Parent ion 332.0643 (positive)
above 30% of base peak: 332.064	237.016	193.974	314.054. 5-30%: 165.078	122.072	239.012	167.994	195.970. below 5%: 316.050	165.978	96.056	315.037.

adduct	[M+H]+
candidate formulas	C14H13N5OS2 (+2.6 ppm), C12H4F3N9 (+8.6 ppm), C12H13NO10 (+9.3 ppm); 86 CHNOPSFCl formulas within 10 ppm
formula	C14H13N5OS2
smiles	O=C(NCCNc1ncccn1)c1cnc(-c2cccs2)s1
instrument	Bruker timsTOF Pro 2
collision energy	20 eV
ccs	178.3
